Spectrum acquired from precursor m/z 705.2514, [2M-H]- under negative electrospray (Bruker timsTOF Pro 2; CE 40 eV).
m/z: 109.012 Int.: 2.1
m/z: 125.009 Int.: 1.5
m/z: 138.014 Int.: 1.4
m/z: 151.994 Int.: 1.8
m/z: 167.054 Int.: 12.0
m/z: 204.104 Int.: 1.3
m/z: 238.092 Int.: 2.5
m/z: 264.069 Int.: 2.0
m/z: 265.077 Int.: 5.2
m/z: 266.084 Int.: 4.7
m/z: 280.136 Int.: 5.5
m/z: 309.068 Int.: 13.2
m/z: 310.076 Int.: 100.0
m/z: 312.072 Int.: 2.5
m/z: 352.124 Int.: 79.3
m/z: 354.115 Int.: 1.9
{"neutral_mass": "353.1297", "formula": "C17H23NO5S", "fragments": "310.076 C14H16NO5S-, 280.136 C15H22NO2S-, 167.054 C9H11OS-", "smiles": "CC(C)S(=O)c1ccc(C(=O)N(CC(=O)O)C2CCOCC2)cc1"}
